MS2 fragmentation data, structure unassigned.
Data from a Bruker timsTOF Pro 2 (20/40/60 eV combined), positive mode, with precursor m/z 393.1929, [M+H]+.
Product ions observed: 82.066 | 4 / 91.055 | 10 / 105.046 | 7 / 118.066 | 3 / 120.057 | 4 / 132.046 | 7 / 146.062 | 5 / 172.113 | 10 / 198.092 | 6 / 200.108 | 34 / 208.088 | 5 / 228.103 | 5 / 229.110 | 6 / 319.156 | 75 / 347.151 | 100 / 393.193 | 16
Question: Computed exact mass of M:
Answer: 392.1848
Question: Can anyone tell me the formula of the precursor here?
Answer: C22H25N4O3+
Question: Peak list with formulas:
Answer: 347.151 C20H19N4O2+; 319.156 C19H19N4O+; 200.108 C13H14NO+; 172.113 C12H14N+; 91.055 C7H7+
Question: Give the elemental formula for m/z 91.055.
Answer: C7H7+
Question: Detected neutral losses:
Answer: C2H6O (ethanol) to 347.151; C3H6O2 (C3H6O2 (methyl acetate or propionic acid)) to 319.156
Question: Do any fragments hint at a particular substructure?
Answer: 91.055 = benzyl/tropylium
Question: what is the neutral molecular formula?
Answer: C22H24N4O3
Question: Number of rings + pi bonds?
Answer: 13
Question: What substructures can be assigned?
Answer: amide, benzene ring, pyridine, piperidine
Question: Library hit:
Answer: 2-ethoxy-2-phenyl-1-{4-[3-(pyridin-2-yl)-1,2,4-oxadiazol-5-yl]piperidin-1-yl}ethan-1-one
Question: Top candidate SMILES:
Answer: CCOC(C(=O)N1CCC(c2nc(-c3ccccn3)no2)CC1)c1ccccc1
